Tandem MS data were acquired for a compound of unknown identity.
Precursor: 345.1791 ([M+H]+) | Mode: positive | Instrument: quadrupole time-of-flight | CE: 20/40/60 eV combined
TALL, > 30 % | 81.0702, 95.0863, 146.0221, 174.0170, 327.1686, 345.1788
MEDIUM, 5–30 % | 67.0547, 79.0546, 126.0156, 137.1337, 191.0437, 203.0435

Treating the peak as [M+H]+ leaves a neutral of 345.1791 - 1.0073 = 344.1718 Da.
Note: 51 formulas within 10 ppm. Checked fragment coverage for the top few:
C12H21FN8O3 -0.7 ppm, 100%
C17H23F3N2O2 +1.9 ppm, 100%
C15H20N8O2 +2.6 ppm, 100%
Tie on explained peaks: C17H23F3N2O2 vs C15H20N8O2. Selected C17H23F3N2O2 at +1.9 ppm, RDBE 6.
Subformula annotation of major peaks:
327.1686 C17H22F3N2O+, loss of water (H2O)
174.0170 C7H3F3NO+, loss of C10H21NO
146.0221 C6H3F3N+, loss of C11H21NO2
95.0863 C7H11+, loss of C10H13F3N2O2
81.0702 C6H9+, loss of C11H15F3N2O2
Fragment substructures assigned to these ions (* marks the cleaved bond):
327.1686 *CC(CNC(=O)c1ccc(C(F)(F)F)nc1)CC1CCCCC1
174.0170 *C(=O)c1ccc(C(F)(F)F)nc1
146.0221 *c1ccc(C(F)(F)F)nc1
95.0863 *CC1CCCCC1
Match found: C17H23F3N2O2 / O=C(NCC(CO)CC1CCCCC1)c1ccc(C(F)(F)F)nc1
Some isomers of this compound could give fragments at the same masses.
